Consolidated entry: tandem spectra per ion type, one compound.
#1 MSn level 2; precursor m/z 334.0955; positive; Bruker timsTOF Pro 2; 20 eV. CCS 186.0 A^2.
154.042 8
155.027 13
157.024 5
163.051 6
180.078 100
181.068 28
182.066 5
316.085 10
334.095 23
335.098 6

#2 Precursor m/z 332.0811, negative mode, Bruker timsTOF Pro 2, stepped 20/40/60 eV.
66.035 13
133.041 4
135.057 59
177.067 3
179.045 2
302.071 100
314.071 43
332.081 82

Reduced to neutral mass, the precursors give 333.0882 from 334.0955 as [M+H]+, 333.0884 from 332.0811 as [M-H]-.
1. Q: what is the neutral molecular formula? C16H16ClN3O3
2. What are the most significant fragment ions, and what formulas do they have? from the [M+H]+ precursor, 316.085 C16H15ClN3O2+; 180.078 C8H10N3O2+; 155.027 C8H8ClO+; 154.042 C8H9ClN+
3. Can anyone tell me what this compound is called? N-[1-(3-chlorophenyl)-2-hydroxyethyl]-2-cyclopropyl-6-oxo-1,6-dihydropyrimidine-4-carboxamide
4. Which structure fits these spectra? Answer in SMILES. O=C(NC(CO)c1cccc(Cl)c1)c1cc(=O)[nH]c(C2CC2)n1
